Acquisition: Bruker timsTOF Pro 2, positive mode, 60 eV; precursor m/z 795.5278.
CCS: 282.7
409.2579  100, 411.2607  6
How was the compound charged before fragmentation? [2M+Na]+. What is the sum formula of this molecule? C22H34N4O2. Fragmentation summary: 409.2579 C22H34N4NaO2+.
